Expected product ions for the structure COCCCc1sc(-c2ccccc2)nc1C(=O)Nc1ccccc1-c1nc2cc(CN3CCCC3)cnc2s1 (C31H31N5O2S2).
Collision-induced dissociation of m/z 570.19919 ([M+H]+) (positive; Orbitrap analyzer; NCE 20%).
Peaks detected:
    200.05303;100 C12H10NS+
    202.03252;13 C11H8NOS+
    232.07947;16 C13H14NOS+
    240.05939;58 C13H10N3S+
    242.07433;8 C13H12N3S+
    254.07488;29 C14H12N3S+
    258.05894;18 C14H12NO2S+
    260.07429;94 C14H14NO2S+
    268.05446;21 C14H10N3OS+
    499.12698;8 C27H23N4O2S2+
    501.14155;23 C27H25N4O2S2+
    570.20014;62 C31H32N5O2S2+
